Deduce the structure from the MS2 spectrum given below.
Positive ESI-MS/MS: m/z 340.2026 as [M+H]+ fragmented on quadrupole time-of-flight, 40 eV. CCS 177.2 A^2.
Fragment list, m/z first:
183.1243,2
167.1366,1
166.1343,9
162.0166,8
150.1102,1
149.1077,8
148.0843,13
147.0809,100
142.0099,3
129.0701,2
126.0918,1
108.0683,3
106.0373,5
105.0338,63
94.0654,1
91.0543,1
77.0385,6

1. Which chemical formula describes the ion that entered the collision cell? C20H26N3O2+
2. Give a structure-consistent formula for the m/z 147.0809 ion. C10H11O+
3. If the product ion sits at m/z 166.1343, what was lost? C11H10O2
4. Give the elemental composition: C20H25N3O2
5. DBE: 10
6. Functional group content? amide, benzene ring, piperidine, imidazole
7. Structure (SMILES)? O=C(N1CCC(Cc2ncc[nH]2)CC1)C1(c2ccccc2)CCCO1
